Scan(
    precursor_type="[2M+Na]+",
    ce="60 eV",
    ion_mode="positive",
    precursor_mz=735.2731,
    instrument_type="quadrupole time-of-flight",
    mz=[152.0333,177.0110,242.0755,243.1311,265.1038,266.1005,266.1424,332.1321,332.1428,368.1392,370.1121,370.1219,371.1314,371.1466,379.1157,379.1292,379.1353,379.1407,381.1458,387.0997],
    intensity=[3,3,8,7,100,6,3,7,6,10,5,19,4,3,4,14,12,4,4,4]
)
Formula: C17H20N6OS
Groups: amide; pyrazole; thiazole; pyrimidine
Smiles: Cc1cc(C)nc(-n2nc(C)c(CC(=O)Nc3nc(C)cs3)c2C)n1
Name: 2-[1-(4,6-dimethylpyrimidin-2-yl)-3,5-dimethyl-1H-pyrazol-4-yl]-N-(4-methyl-1,3-thiazol-2-yl)acetamide
